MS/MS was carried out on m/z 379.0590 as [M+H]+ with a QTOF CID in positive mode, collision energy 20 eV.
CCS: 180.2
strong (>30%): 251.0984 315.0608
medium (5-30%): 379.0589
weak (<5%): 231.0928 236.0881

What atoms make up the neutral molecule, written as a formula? C17H15FN2O3S2. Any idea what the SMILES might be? S(=O)(=O)(Nc1ccccc1CS(C)=O)c1ccc(F)c2ncccc12.
